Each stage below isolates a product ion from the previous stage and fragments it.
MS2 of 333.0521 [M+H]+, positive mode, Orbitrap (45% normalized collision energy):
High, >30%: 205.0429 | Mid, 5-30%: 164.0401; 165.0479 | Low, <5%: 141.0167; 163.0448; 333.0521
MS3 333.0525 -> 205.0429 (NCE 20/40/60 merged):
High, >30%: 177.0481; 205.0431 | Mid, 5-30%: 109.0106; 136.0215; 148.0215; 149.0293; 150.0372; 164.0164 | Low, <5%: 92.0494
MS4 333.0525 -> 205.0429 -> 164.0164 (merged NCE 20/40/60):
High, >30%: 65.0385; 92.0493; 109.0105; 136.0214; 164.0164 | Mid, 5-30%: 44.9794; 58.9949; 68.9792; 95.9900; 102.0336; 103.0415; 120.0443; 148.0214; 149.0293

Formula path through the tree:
C16H14FN2OS2+ -(C6H5FS)-> C10H9N2OS+ -(C2H3N)-> C8H6NOS+
1. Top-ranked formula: C16H13FN2OS2
2. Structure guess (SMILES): Cc1nc2cc(NC(=O)CSc3ccc(F)cc3)ccc2s1
